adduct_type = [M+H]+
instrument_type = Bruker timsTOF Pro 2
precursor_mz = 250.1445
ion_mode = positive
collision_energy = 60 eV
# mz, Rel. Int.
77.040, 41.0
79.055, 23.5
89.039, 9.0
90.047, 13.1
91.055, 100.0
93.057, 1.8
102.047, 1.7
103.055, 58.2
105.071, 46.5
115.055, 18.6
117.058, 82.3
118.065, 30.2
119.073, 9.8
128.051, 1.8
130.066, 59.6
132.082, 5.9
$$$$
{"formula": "C14H19NO3", "smiles": "CC1(C)COC(c2ccccc2)CN1CC(=O)O", "name": "2-(5,5-dimethyl-2-phenylmorpholin-4-yl)acetic acid"}
